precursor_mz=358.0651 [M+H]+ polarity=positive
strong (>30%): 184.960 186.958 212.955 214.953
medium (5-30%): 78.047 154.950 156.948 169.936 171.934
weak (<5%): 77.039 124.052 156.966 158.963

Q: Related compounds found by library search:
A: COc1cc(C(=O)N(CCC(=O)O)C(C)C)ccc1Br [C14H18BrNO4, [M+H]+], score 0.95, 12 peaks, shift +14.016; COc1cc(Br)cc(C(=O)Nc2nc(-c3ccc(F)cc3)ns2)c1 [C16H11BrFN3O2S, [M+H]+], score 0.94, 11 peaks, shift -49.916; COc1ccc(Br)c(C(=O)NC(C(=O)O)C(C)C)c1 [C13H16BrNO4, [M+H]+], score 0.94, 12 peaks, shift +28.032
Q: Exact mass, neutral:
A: 357.0576
Q: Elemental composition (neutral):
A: C15H20BrNO4
Q: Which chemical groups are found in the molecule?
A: ester, amide, methoxy, benzene ring, aryl bromide
Q: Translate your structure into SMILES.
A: CCCC(C)(NC(=O)c1cc(OC)ccc1Br)C(=O)OC
Q: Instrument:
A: Bruker timsTOF Pro 2
Q: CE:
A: 40 eV
Q: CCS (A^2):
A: 170.3
